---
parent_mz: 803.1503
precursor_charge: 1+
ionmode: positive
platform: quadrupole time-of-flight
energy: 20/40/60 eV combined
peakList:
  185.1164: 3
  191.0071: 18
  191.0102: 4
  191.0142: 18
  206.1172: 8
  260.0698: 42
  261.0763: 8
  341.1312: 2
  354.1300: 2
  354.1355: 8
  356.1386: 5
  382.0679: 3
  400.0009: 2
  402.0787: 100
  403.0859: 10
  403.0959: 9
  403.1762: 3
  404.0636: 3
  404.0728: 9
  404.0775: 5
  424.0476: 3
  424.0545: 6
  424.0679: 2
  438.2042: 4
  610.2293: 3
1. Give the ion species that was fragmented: [2M+H]+
2. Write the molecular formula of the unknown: C18H15F4NO3S
3. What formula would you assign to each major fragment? 260.0698 C12H10F4NO+
4. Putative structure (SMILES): O=C(NC1CC(S(=O)(=O)c2ccccc2)C1)c1ccc(F)c(C(F)(F)F)c1
